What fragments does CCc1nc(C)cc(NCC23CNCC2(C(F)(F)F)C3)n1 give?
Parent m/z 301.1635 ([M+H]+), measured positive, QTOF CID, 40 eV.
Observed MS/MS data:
LARGE [above 30% of base peak]: m/z 138.1033	150.1036	301.1645	272.1383
MEDIUM [5-30%]: m/z 164.0690	123.0925	284.1377	144.0628
CCS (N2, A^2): 169.8
